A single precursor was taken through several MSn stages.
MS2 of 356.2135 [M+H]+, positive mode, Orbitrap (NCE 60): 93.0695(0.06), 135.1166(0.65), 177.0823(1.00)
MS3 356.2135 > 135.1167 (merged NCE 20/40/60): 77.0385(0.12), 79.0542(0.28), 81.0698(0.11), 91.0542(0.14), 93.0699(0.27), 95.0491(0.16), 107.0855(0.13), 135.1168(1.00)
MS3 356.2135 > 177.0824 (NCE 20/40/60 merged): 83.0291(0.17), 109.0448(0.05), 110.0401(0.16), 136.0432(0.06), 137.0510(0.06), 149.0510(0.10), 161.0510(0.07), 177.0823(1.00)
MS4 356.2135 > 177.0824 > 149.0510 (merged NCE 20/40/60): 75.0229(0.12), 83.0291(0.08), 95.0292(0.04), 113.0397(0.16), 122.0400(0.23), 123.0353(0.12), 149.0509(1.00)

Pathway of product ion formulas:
C21H27FN3O+ -(C11H12FN3O)-> C10H15+
C21H27FN3O+ -(C11H17NO)-> C10H10FN2+ -(C2H4)-> C8H6FN2+
formula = C21H26FN3O
smiles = Cn1c(CCNC(=O)C23CC4CC(CC(C4)C2)C3)nc2ccc(F)cc21
